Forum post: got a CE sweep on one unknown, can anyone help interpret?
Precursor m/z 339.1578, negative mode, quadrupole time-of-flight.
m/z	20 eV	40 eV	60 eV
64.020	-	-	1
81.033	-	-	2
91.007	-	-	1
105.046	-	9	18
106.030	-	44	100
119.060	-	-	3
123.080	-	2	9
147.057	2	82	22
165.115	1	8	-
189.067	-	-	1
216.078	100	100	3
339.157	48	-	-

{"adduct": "[M-H]-", "fragments": "216.078 C11H10N3O2-, 147.057 C8H7N2O-, 105.046 C6H5N2-", "formula": "C17H20N6O2", "smiles": "Cc1ccc(-c2cc(C(=O)N3CCn4c(nnc4C(C)C)C3)[nH]n2)o1", "name": "3-(5-methylfuran-2-yl)-5-[3-(propan-2-yl)-5H,6H,7H,8H-[1,2,4]triazolo[4,3-a]pyrazine-7-carbonyl]-1H-pyrazole"}
